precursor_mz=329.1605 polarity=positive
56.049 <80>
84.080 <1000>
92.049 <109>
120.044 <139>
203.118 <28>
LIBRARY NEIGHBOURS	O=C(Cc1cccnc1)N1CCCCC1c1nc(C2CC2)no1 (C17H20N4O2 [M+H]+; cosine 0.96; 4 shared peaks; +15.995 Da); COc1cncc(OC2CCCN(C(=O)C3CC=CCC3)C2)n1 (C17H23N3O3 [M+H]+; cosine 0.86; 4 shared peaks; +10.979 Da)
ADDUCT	[M+H]+
FORMULA	C17H20N4O3
PRECURSOR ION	C17H21N4O3+
FRAGMENTS	120.044 C7H6NO+, 92.049 C6H6N+, 84.080 C5H10N+
SMILES	COc1nccnc1OC1CCCN(C(=O)Cc2cccnc2)C1
INSTRUMENT	Orbitrap ID-X
COLLISION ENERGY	60% (normalized)
